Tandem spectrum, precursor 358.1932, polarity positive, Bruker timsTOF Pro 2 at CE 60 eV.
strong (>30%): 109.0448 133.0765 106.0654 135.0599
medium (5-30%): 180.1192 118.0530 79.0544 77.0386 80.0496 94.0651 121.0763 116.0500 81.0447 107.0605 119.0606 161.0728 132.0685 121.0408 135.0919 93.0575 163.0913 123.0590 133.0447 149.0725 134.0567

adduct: [M+H]+
candidate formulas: C12H26ClF2N7O (+1.1 ppm), C11H26F2N7O2P (+1.6 ppm), C20H24FN3O2 (+1.9 ppm), C19H29ClFNO2 (-3.3 ppm), C14H26F3N3O4 (-4.5 ppm); 48 CHNOPSFCl formulas within 10 ppm
formula: C20H24FN3O2
diagnostic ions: 109.0448 = fluorobenzyl, 77.0386 = phenyl
rdbe: 10
smiles: O=C(c1c[nH]nc1C1CCOCC1)N1CCC(Cc2ccc(F)cc2)C1
